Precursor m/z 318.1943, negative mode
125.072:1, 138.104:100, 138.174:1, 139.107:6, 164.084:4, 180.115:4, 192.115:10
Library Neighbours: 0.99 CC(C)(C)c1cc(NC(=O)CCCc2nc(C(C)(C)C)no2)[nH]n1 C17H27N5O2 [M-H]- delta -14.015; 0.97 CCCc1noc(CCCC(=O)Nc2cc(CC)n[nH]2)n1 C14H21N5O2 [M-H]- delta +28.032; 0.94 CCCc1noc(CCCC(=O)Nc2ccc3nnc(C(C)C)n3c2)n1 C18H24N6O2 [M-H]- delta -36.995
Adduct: [M-H]-
Formula: C16H25N5O2
Fragments: 192.115 C10H14N3O-, 180.115 C9H14N3O-, 164.084 C8H10N3O-, 138.104 C7H12N3-
Smiles: CCCc1noc(CCCC(=O)Nc2cc(C(C)(C)C)n[nH]2)n1
Name: N-(3-tert-butyl-1H-pyrazol-5-yl)-4-(3-propyl-1,2,4-oxadiazol-5-yl)butanamide
Instrument: Bruker timsTOF Pro 2
Collision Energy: 40 eV
Ccs: 194.1
